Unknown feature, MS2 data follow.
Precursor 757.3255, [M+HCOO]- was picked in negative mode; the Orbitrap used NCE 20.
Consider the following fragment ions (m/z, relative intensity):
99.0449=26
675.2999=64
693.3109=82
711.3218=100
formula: C35H52O15
name: 3-{[6-Deoxy-4-O-(beta-D-glucopyranosyl)-alpha-L-mannopyranosyl]oxy}-14,16-dihydroxy-19-oxocard-20(22)-enolide
smiles: C1(C2=CC(=O)OC2)C(O)CC2(O)C3CCC4CC(OC5OC(C)C(OC6OC(CO)C(O)C(O)C6O)C(O)C5O)CCC4(C=O)C3CCC12C
